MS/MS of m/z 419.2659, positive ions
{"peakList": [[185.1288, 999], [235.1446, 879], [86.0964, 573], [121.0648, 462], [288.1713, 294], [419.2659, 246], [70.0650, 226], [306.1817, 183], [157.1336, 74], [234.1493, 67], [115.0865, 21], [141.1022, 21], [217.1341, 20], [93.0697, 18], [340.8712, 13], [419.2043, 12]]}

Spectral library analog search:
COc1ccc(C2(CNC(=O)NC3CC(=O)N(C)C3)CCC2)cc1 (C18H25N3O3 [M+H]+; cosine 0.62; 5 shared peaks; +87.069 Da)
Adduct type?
[M+H]+
Neutral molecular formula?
C22H34N4O4
So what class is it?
Carboxylic acids and derivatives / Amino acids, peptides, and analogues
Functional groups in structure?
amide, pyrrolidine
Q: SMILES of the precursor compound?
CC=CC=CC=CC(=O)N(C)C(C(=O)NC(C)C(=O)N1CCCC1C(N)=O)C(C)C
MS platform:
Orbitrap ID-X
Which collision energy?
NCE 20%
